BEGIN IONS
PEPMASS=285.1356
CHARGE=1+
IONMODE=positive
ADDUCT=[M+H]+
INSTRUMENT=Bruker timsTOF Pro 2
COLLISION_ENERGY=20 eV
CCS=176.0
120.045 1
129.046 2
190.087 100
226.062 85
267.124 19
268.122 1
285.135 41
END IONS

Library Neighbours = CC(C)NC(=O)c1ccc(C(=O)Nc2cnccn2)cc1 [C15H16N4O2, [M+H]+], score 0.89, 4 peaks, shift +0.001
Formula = C15H16N4O2
Neutral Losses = H2O (water) to 267.124
Smiles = CCCNC(=O)c1cccc(C(=O)Nc2cnccn2)c1
